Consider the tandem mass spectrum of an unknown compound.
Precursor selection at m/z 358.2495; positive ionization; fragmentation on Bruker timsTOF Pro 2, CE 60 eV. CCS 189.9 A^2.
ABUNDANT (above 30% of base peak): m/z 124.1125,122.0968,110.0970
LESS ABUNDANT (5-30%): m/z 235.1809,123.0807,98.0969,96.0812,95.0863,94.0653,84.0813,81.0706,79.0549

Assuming [M+H]+, what neutral mass results? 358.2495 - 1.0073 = 357.2422 Da.
Elemental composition C21H31N3O2 (+1.7 ppm, RDBE 8), picked from 23 formulas within 10 ppm.
Going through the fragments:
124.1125 C8H14N+, loss of C13H18N2O2
122.0968 C8H12N+, loss of C13H20N2O2
110.0970 C7H12N+, loss of C14H20N2O2
96.0812 C6H10N+, loss of C15H22N2O2
84.0813 C5H10N+, loss of C16H22N2O2; tetrahydropyridinium (piperidine type)
The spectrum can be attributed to 4-(3-{4-[(3-methoxyphenyl)amino]piperidin-1-yl}propyl)oxane-4-carbonitrile, C21H31N3O2, COc1cccc(NC2CCN(CCCC3(C#N)CCOCC3)CC2)c1.
